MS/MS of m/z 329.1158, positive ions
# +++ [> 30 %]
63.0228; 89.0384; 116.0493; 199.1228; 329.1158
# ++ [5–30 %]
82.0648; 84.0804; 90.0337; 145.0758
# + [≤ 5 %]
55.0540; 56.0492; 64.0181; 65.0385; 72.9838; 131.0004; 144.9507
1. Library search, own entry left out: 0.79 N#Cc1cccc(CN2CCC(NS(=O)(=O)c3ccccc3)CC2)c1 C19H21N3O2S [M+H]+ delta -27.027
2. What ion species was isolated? [M+H]+
3. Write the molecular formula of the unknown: C17H17ClN4O
4. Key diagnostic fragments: 84.0804 = tetrahydropyridinium (piperidine type)
5. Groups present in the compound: tertiary amine; nitrile; benzene ring; piperidine; pyrimidine; aryl chloride
6. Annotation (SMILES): N#Cc1cccc(CN2CCC(Oc3ncc(Cl)cn3)CC2)c1
7. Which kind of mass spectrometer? Orbitrap ID-X, MSn scans merged into one pseudo-MS2
8. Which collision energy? stepped or merged NCE 20/40/45/60
